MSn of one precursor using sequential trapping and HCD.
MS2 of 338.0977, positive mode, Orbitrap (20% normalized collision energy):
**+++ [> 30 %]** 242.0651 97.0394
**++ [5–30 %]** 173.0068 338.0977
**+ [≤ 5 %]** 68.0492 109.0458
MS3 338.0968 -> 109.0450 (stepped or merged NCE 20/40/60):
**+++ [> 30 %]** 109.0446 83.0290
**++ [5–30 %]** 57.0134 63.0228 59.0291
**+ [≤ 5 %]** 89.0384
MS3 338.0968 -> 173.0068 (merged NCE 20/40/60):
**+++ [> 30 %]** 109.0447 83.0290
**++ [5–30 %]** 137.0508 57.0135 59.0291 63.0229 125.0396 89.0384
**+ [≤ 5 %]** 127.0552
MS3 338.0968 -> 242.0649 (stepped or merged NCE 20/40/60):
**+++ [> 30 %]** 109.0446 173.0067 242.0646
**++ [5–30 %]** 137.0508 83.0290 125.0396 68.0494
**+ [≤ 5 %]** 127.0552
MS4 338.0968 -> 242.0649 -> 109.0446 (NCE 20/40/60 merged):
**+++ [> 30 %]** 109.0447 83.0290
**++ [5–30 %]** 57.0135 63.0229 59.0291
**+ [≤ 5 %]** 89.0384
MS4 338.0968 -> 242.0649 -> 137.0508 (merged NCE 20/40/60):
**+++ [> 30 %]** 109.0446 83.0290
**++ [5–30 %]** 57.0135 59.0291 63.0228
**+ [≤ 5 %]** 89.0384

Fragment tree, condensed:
C15H17FN3O3S+ -(C8H11N3O3S)-> C7H6F+
C15H17FN3O3S+ -(C8H11N3O)-> C7H6FO2S+
C15H17FN3O3S+ -(C4H4N2O)-> C11H13FNO2S+ -(C4H7NO2S)-> C7H6F+
In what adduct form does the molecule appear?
[M+H]+
Neutral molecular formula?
C15H16FN3O3S
Structure, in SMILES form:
Cc1cc(F)ccc1S(=O)(=O)N1CCC(Oc2ccncn2)C1
